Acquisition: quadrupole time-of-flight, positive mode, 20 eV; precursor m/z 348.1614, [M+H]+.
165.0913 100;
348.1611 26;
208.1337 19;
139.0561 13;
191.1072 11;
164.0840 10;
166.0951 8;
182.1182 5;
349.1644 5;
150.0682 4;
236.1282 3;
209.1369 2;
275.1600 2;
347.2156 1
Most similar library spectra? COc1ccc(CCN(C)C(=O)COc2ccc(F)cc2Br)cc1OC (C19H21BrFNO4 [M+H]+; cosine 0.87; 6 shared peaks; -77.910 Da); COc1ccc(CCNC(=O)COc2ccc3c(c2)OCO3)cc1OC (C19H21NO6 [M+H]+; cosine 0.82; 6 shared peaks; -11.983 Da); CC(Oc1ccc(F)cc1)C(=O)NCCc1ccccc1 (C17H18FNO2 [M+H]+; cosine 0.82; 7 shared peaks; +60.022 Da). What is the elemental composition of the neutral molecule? C19H22FNO4. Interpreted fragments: 208.1337 C12H18NO2+, 165.0913 C10H13O2+, 139.0561 C8H8FO+. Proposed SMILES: COc1ccc(CCNC(=O)C(C)Oc2ccc(F)cc2)cc1OC.
